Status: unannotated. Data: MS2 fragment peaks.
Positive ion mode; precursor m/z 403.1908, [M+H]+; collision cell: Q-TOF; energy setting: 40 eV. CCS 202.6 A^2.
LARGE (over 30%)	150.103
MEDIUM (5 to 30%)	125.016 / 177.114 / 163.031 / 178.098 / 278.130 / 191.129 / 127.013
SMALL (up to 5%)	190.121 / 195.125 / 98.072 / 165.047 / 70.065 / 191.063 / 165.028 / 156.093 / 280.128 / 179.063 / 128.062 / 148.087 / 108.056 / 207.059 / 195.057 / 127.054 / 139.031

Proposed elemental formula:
C21H27ClN4O2
What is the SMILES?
Cn1ccc(N2CCCC(NCC3(c4ccc(Cl)cc4)CCOCC3)C2=O)n1
